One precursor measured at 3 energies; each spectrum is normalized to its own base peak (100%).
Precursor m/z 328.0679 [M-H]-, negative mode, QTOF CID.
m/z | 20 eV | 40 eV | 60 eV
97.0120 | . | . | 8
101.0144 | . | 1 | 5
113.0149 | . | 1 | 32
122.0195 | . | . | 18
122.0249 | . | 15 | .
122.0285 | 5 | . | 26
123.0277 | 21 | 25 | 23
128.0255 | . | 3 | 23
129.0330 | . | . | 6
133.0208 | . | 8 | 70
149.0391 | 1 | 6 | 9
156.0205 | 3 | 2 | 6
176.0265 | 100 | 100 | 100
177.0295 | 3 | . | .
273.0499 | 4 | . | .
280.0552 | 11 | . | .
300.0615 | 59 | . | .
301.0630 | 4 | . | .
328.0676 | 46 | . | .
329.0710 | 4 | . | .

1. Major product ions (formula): 128.0255 C7H2N3-; 123.0277 C7H7S-
2. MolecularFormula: C15H12FN5OS
3. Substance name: 3-cyclopropyl-N-[2-fluoro-5-(1H-1,2,3,4-tetrazol-1-yl)phenyl]thiophene-2-carboxamide
4. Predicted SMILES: O=C(Nc1cc(-n2cnnn2)ccc1F)c1sccc1C1CC1
